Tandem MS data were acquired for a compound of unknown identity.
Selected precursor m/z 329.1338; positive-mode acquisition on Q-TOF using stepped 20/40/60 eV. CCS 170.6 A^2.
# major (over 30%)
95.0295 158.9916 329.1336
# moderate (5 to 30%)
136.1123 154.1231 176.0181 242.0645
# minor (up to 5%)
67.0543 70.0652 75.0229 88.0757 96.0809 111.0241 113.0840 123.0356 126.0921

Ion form [M+H]+; neutral M computed as 329.1338 - 1.0073 = 328.1265.
My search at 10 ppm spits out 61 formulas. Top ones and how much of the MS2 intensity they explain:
C13H15F3N6O +1.8 ppm, 79%
C15H21FN2O3S +2.5 ppm, 95%
C11H20F3N4O2P -3.3 ppm, 67%
C10H22ClFN6OS +5.1 ppm, 67%
C9H22FN6O2PS +5.7 ppm, 94%
Rather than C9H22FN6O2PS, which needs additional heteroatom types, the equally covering C15H21FN2O3S is selected (+2.5 ppm, RDBE 6).
Candidate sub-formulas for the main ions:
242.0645 C11H13FNO2S+, loss of C4H9NO
176.0181 C6H7FNO2S+, loss of C9H15NO
158.9916 C6H4FO2S+, loss of C9H18N2O
154.1231 C9H16NO+, loss of C6H6FNO2S
95.0295 C6H4F+, loss of C9H18N2O3S
Output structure O=S(=O)(NC1CCCC1N1CCC(O)C1)c1ccccc1F, formula C15H21FN2O3S.
